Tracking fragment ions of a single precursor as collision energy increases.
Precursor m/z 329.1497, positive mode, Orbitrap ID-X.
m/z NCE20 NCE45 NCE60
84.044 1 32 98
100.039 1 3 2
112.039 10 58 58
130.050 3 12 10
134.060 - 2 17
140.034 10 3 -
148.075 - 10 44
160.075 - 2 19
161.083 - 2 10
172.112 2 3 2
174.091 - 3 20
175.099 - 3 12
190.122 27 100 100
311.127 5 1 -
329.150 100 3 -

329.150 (C18H21N2O4+) dominates at low energy and 190.122 (C12H16NO+) at high energy.
Question: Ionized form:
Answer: [M+H]+
Question: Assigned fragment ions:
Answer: 190.122 C12H16NO+; 175.099 C11H13NO+; 174.091 C11H12NO+; 161.083 C10H11NO+; 160.075 C10H10NO+; 148.075 C9H10NO+; 134.060 C8H8NO+; 130.050 C5H8NO3+
Question: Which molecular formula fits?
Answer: C18H20N2O4
Question: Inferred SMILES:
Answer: CC1=CC(C)(C)Nc2ccc(OC(=O)CN3C(=O)CCC3=O)cc21
